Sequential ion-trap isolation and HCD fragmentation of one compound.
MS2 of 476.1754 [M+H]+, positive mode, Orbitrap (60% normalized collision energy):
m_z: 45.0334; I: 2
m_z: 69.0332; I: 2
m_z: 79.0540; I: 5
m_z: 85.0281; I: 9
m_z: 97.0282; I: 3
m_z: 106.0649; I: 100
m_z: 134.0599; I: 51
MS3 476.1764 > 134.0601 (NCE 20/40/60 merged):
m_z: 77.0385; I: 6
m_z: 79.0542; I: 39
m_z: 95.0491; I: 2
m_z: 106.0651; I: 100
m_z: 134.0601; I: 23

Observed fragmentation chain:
C20H30NO12+ -(C12H22O11)-> C8H8NO+
- Give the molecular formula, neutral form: C20H29NO12
- So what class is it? Lipids and lipid-like molecules > Fatty Acyls > Fatty acyl glycosides
- SMILES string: NC(=O)C(OC1OC(COC2OC(CO)C(O)C(O)C2O)C(O)C(O)C1O)c1ccccc1
